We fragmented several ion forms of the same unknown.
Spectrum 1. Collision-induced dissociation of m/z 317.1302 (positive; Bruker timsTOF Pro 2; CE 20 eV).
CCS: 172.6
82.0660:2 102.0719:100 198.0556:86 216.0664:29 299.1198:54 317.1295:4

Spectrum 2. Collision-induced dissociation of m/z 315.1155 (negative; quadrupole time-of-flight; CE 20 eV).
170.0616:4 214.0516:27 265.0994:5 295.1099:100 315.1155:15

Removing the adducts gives 316.1229 from 317.1302 as [M+H]+; 316.1228 from 315.1155 as [M-H]-.
FORMULA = C17H17FN2O3
FRAGMENTS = from the [M+H]+ precursor, 299.1198 C17H16FN2O2+; 102.0719 C5H9FN+
SMILES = C1C(F)CC(CO)N1C(=O)c1ccc(-c2ccccc2)[nH]c1=O
NAME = 3-[(2S,4S)-4-fluoro-2-(hydroxymethyl)pyrrolidine-1-carbonyl]-6-phenyl-1,2-dihydropyridin-2-one
